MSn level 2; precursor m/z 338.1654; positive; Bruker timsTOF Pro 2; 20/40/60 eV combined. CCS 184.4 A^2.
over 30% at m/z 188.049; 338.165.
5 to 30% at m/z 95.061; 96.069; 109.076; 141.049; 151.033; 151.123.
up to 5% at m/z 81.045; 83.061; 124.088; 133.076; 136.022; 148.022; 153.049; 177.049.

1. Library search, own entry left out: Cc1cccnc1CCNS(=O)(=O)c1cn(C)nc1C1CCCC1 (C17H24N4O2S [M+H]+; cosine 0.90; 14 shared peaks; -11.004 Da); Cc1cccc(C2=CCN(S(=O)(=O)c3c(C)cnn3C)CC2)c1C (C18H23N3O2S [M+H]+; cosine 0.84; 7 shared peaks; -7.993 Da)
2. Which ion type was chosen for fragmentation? [M+H]+
3. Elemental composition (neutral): C15H23N5O2S
4. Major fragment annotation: 151.033 C7H7N2S+, 141.049 C6H9N2S+, 109.076 C6H9N2+, 96.069 C5H8N2+, 95.061 C5H7N2+
5. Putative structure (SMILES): C1CCCC1c1nn(C)cc1S(=O)(=O)NCCc1cn(C)cn1
